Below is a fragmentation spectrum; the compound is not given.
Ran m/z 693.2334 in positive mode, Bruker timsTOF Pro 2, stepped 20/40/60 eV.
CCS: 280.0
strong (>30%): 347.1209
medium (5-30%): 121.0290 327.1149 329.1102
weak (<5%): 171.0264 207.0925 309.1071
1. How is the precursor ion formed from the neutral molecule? [2M+H]+
2. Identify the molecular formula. C18H16F2N2O3
3. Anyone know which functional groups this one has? amide; lactam; benzene ring
4. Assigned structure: O=C1CCCc2cc(NC(=O)c3ccccc3OC(F)F)ccc2N1
